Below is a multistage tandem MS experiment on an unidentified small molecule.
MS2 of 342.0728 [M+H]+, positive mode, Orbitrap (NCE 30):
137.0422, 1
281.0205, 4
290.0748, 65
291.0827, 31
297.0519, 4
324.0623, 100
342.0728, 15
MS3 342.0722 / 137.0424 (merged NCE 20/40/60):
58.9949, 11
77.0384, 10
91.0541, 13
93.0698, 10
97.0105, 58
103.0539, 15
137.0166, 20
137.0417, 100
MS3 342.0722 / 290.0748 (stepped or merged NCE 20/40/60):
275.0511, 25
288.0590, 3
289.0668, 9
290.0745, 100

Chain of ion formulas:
C17H16N3OS2+, minus C9H7N3OS gives C8H9S+
C17H16N3OS2+, minus H4OS gives C17H12N3S+
Chemical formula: C17H15N3OS2. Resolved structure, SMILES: CC(O)(CNc1nc2cnccc2s1)c1cc2ccccc2s1.
